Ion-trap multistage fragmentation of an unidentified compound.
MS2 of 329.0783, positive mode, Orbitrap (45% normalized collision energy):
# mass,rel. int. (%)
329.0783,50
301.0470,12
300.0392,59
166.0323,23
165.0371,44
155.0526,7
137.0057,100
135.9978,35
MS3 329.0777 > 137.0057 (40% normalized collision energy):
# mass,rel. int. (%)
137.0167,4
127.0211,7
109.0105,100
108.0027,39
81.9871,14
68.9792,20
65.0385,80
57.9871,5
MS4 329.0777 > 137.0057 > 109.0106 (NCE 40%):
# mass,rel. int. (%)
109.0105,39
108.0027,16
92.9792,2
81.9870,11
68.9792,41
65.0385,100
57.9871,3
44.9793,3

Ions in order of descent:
C17H17N2OS2+ -(C10H12N2S)-> C7H5OS+ -(CO)-> C6H5S+
{"adduct": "[M+H]+", "formula": "C17H16N2OS2", "smiles": "CCSc1cccc(C(=O)Nc2ccc3nc(C)sc3c2)c1"}
